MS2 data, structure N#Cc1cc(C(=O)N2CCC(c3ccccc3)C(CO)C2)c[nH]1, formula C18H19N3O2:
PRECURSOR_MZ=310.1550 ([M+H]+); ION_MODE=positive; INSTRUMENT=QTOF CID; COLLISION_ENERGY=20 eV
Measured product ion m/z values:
{"masses": [310.1557, 192.1390, 174.1282, 292.1449, 119.0245, 162.0664, 157.1022], "heights": [100, 77, 39, 26, 25, 8, 2]}
Ion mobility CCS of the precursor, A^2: 178.0
